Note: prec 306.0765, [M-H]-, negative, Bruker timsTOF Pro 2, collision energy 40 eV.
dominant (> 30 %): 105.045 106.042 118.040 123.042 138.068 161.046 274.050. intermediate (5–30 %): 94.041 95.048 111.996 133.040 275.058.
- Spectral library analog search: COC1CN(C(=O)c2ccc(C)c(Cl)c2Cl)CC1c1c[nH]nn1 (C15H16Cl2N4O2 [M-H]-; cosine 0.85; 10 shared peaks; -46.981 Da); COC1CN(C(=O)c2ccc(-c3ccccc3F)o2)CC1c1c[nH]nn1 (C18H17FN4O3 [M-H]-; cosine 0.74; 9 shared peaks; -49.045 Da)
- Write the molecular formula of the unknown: C13H14ClN5O2
- Fragment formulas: 274.050 C12H9ClN5O-; 161.046 C7H5N4O-; 138.068 C6H8N3O-; 133.040 C7H5N2O-; 118.040 C6H4N3-; 111.996 C5H3ClN-; 106.042 C5H4N3-; 105.045 C6H5N2-
- In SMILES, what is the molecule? COC1CN(C(=O)c2ccncc2Cl)CC1c1c[nH]nn1
